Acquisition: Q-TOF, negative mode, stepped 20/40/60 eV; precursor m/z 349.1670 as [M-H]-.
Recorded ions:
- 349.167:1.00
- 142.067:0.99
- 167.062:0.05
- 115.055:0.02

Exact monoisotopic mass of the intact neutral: 350.1743
Identify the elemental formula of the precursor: C20H21N4O2-
Calculated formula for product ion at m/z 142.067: C10H8N-
Q: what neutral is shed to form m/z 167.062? C9H14N2O2
Formula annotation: C20H22N4O2
Candidate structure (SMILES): O=C(NC1CC(Cn2ccnc2)CC1O)c1c[nH]cc1-c1ccccc1
